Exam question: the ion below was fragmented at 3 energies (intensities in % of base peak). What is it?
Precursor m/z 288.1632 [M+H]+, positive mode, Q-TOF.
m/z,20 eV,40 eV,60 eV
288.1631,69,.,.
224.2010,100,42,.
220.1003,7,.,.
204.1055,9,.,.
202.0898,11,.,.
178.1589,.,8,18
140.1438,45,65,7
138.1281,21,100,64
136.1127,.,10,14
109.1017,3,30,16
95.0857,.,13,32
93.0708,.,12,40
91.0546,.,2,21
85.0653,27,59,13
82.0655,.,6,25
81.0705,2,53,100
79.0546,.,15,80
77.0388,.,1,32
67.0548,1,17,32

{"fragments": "202.0898 C9H16NO2S+; 140.1438 C9H18N+; 138.1281 C9H16N+; 136.1127 C9H14N+; 109.1017 C8H13+; 95.0857 C7H11+; 93.0708 C7H9+; 91.0546 C7H7+", "formula": "C14H25NO3S", "smiles": "CC1CCC2(CCN(S(=O)(=O)C3CCOC3C)C2)C1"}
